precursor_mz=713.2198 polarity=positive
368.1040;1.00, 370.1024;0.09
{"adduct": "[2M+Na]+", "formula": "C17H19N3O3S", "fragments": "368.1040 C17H19N3NaO3S+", "instrument": "Bruker timsTOF Pro 2", "collision_energy": "40 eV", "ccs": "256.9"}
